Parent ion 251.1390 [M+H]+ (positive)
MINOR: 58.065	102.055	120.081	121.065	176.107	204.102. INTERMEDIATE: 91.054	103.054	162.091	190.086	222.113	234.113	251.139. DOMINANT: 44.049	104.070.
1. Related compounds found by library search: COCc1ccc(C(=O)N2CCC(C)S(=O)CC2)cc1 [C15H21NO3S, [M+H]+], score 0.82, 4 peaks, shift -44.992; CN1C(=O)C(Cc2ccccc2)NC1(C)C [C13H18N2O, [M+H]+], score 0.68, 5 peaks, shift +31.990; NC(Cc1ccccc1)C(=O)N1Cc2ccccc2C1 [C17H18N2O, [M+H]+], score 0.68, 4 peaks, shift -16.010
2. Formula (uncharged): C13H18N2O3
3. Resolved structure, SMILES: COC(=O)C(C)NC(=O)C(CN)c1ccccc1
4. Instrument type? Orbitrap ID-X
5. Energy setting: NCE 20/30/60 merged
